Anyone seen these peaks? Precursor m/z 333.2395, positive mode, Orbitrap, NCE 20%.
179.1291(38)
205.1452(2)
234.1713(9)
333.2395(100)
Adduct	[M+H]+
Formula	C17H28N6O
Fragments	234.1713 C12H20N5+, 179.1291 C9H15N4+
Groups	amide, tertiary amine, piperazine, pyrrolidine, pyrimidine
Smiles	CCNc1cc(C)nc(N2CCN(CC(=O)N3CCCC3)CC2)n1
